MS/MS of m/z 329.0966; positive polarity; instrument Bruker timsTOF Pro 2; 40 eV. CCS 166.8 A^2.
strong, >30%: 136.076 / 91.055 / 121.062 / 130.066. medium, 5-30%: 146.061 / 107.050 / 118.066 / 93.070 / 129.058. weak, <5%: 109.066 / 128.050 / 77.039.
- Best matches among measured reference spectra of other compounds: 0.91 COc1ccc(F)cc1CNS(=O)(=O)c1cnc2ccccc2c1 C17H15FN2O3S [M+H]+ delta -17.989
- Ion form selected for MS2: [M+H]+
- What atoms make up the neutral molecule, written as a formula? C17H16N2O3S
- Any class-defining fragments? 91.055 = benzyl/tropylium; 77.039 = phenyl
- SMILES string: O=S(=O)(NCc1ccccc1OC)c1cnc2ccccc2c1
